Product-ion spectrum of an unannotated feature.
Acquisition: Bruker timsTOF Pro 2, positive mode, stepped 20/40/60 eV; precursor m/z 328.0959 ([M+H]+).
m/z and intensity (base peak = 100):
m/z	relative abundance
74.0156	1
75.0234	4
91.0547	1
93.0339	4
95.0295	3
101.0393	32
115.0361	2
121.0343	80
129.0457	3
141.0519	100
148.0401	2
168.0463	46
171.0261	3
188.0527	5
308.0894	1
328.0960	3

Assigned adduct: [M+H]+. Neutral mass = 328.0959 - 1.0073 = 327.0886 Da.
69 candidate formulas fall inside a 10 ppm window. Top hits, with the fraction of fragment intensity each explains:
C16H13F4NO2 +1.2 ppm, 99%
C11H11F2N7O3 -1.6 ppm, 100%
C12H15FN5O3P -3.2 ppm, 100%
C8H12F3N7O4 -5.1 ppm, 100%
Fragment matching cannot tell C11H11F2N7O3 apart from C16H13F4NO2; the correct formula is C16H13F4NO2 (+1.2 ppm, RDBE 9).
So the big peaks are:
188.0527 C8H8F2NO2+, loss of C8H6F2
171.0261 C8H5F2O2+, loss of C8H9F2N
168.0463 C8H7FNO2+, loss of C8H7F3
93.0339 C6H5O+, loss of C10H9F4NO
75.0234 C6H3+, loss of C10H11F4NO2
Annotated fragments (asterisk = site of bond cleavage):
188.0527 *NC(=O)c1ccccc1OC(F)F
171.0261 *C(=O)c1ccccc1OC(F)F
93.0339 *Oc1ccccc1*
75.0234 *c1ccccc1*
So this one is 2-(difluoromethoxy)-N-[(1R)-1-(2,4-difluorophenyl)ethyl]benzamide, C16H13F4NO2, with SMILES CC(NC(=O)c1ccccc1OC(F)F)c1ccc(F)cc1F.
Other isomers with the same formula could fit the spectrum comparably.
